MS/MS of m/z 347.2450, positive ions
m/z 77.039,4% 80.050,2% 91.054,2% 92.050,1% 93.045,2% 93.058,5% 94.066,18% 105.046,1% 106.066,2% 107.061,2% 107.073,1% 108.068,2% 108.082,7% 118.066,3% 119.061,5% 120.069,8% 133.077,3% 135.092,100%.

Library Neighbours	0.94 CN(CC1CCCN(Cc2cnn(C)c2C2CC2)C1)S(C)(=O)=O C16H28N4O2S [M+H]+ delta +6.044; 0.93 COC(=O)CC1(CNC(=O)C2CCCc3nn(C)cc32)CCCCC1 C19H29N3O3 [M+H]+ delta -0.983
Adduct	[M+H]+
Candidate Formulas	C19H30N4O2 (+2.4 ppm), C14H31ClN8 (+4.9 ppm), C18H34O6 (+6.3 ppm), C14H28F2N8 (-8.0 ppm), C16H31F5N2 (-8.7 ppm); 16 CHNOPSFCl formulas within 10 ppm
Formula	C19H30N4O2
Precursor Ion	C19H31N4O2+
Smiles	C1CCC(C(=O)N(CCC2CCCCC2)CC(N)=O)c2cn(C)nc21
Instrument	Bruker timsTOF Pro 2
Collision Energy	60 eV
Ccs	192.3
